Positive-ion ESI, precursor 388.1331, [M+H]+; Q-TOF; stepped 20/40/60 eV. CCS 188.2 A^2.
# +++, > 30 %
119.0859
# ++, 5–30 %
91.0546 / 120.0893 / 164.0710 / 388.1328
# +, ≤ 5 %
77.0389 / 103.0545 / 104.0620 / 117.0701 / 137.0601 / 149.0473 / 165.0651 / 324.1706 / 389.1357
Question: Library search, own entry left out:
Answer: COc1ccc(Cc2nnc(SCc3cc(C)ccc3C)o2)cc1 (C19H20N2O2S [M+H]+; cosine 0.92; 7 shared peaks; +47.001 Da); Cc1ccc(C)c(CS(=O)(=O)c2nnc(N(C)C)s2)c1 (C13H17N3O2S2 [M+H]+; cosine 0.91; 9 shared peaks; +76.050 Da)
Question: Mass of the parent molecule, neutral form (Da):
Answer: 387.1253
Question: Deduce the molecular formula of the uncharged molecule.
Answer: C19H21N3O4S
Question: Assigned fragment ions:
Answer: 119.0859 C9H11+, 91.0546 C7H7+
Question: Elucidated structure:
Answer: COc1ccc(-c2nnc(S(=O)(=O)Cc3cc(C)cc(C)c3)[nH]2)c(OC)c1
